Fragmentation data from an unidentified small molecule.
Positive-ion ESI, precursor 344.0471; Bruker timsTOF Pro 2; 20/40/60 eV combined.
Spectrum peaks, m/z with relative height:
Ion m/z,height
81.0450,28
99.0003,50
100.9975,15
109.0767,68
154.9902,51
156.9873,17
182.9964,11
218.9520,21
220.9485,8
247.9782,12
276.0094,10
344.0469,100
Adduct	[M+H]+
Formula	C13H14ClN3O4S
Smiles	O=C(O)c1cc(Cl)cc(S(=O)(=O)NCCCn2cccn2)c1
